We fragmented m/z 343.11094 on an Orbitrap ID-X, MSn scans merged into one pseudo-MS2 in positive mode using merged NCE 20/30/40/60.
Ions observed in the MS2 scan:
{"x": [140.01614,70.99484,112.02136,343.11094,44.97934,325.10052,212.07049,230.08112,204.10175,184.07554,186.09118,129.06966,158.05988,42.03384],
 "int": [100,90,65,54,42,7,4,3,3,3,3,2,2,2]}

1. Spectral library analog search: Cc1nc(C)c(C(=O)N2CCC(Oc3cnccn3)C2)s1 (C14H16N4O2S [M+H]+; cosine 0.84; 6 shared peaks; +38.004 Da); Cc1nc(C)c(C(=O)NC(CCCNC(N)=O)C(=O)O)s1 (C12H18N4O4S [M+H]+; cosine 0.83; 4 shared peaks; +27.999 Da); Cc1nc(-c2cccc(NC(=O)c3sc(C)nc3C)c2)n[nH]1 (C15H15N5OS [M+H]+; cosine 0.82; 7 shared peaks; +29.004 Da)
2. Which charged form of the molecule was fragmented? [M+H]+
3. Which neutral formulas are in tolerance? C18H18N2O3S (-0.4 ppm), C10H20ClFN6O2S (-1.3 ppm), C13H25Cl2N2O2P (+1.7 ppm), C18H15F5O (-1.9 ppm), C11H24ClN4O2PS (-2.8 ppm); 43 CHNOPSFCl formulas within 5 ppm
4. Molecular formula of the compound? C18H18N2O3S
5. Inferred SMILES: Cc1nc(C)c(C(=O)N2CCCC3(C2)OC(=O)c2ccccc23)s1
